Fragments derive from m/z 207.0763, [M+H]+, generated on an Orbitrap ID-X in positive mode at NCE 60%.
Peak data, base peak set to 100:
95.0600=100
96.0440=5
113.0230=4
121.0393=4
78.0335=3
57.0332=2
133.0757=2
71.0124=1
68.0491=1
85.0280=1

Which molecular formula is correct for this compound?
C10H10N2O3
Which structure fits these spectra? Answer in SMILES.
O=C(O)C1CC1C(=O)Nc1ccncc1
